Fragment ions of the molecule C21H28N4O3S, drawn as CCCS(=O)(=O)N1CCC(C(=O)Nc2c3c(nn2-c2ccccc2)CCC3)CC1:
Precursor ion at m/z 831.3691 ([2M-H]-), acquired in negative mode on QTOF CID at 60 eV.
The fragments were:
dominant (30-100%):
415.181
intermediate (5-30%):
122.028
minor (0-5%):
198.104; 107.018
